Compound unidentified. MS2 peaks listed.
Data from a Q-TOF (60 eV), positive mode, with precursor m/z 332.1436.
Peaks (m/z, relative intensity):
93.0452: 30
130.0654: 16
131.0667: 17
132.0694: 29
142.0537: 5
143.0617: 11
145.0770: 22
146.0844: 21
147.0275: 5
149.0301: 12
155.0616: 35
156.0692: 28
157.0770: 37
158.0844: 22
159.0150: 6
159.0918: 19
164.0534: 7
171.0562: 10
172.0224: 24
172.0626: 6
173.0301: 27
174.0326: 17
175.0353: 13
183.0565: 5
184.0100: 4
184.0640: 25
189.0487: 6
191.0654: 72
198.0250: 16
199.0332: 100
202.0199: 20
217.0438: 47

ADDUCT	[M+H]+
FORMULA	C17H21N3O2S
NAME	3-[2-(5-methylthiophen-2-yl)pyridin-3-yl]-1-(oxepan-4-yl)urea
SMILES	Cc1ccc(-c2ncccc2NC(=O)NC2CCCOCC2)s1
